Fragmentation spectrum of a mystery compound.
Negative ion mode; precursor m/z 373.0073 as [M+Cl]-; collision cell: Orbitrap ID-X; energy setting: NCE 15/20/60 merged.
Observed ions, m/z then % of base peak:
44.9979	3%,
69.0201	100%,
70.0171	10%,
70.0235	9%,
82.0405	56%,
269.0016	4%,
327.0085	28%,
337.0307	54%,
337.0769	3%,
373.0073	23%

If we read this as [M+Cl]-, the neutral should be 373.0073 - 34.9694 = 338.0379 Da.
Allowing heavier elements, C13H15BrN4O2 fits at +0.2 ppm (RDBE 8).
Explaining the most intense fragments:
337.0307 C13H14BrN4O2-, loss of hydrogen chloride (ClH)
82.0405 C3H4N3-, loss of C10H11BrClNO2
Formula C13H15BrN4O2 - structure COc1cc(Br)cc(C(=O)NCCn2cnnc2C)c1.
